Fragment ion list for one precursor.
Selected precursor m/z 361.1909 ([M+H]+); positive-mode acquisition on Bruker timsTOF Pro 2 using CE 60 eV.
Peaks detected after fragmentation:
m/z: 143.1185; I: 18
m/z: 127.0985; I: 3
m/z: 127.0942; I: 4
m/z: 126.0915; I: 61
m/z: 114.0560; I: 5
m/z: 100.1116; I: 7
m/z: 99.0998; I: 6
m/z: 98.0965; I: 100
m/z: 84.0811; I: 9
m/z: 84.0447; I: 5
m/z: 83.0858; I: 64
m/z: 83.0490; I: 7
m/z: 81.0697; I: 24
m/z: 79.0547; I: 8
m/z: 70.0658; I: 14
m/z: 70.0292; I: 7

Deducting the [M+H]+ adduct from the precursor gives 361.1909 - 1.0073 = 360.1836 Da.
Of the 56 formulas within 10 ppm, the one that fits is C15H28N4O4S (+1.4 ppm, RDBE 4).
Peak-by-peak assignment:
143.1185 C7H15N2O+, loss of C8H14N2O3S
126.0915 C7H12NO+, loss of C8H17N3O3S
98.0965 C6H12N+, loss of C9H17N3O4S
84.0811 C5H10N+, loss of C10H19N3O4S
83.0858 C6H11+, loss of C9H18N4O4S
81.0697 C6H9+, loss of C9H20N4O4S
70.0658 C4H8N+, loss of C11H21N3O4S
The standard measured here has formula C15H28N4O4S and structure C1CCCCN(C(=O)N2CCN(S(=O)(=O)N3CCOCC3)CC2)C1.
